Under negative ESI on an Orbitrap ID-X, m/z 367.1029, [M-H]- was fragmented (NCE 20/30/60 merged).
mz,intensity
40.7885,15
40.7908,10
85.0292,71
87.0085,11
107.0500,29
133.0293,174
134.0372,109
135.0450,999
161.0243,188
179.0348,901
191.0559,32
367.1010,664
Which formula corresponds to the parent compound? C17H20O9
Please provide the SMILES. COC(=O)C1(O)CC(O)C(O)C(OC(=O)C=Cc2ccc(O)c(O)c2)C1
State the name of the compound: Methyl chlorogenate
